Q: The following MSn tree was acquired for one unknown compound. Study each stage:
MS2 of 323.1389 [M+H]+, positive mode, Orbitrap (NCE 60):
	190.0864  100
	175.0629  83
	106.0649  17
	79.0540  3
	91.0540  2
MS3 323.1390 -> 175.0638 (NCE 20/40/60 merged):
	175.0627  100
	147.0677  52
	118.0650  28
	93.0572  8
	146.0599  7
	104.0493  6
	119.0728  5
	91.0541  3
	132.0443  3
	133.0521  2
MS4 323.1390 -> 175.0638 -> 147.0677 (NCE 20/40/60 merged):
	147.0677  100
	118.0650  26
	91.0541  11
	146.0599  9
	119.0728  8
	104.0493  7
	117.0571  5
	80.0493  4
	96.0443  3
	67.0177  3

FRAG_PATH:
C19H19N2O3+ -(C9H10NO)-> C10H9NO2+ -(CO)-> C9H9NO+
Predicted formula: C19H18N2O3. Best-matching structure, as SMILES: COc1cccc2c(=O)cc(C)n(CC(=O)Nc3ccccc3)c12.
